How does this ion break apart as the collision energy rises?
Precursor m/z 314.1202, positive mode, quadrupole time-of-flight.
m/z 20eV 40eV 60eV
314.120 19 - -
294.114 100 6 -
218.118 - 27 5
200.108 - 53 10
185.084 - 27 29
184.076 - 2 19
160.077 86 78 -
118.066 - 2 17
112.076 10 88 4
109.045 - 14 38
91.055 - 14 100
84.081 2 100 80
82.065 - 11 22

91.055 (C7H7+) becomes the base peak at high energy, while 294.114 (C15H17FNO4+) holds that role at low energy.
- What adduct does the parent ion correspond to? [M+H]+
- Peak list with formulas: 294.114 C15H17FNO4+; 184.076 C12H10NO+; 112.076 C6H10NO+; 109.045 C7H6F+; 91.055 C7H7+; 84.081 C5H10N+; 82.065 C5H8N+
- Formula: C15H17F2NO4
- Structure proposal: CC1(C(=O)O)CCN(C(=O)Cc2ccccc2OC(F)F)C1
- Compound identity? 1-{2-[2-(difluoromethoxy)phenyl]acetyl}-3-methylpyrrolidine-3-carboxylic acid
